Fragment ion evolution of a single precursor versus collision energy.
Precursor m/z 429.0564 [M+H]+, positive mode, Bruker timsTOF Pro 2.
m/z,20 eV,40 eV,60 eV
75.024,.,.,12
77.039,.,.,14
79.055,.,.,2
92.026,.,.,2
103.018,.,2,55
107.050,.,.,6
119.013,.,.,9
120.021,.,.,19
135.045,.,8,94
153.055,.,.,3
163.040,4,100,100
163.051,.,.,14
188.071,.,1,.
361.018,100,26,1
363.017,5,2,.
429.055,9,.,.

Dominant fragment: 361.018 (C16H14BrN2O3+) at low energy, 163.040 (C9H7O3+) at high energy.
Top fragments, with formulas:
361.018 C16H14BrN2O3+, 163.040 C9H7O3+, 135.045 C8H7O2+, 103.018 C7H3O+, 77.039 C6H5+, 75.024 C6H3+
What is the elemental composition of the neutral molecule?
C19H17BrN4O3
Annotated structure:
COC(=O)c1ccc(C(=O)N(CCn2ccnc2)c2ccc(Br)cn2)cc1
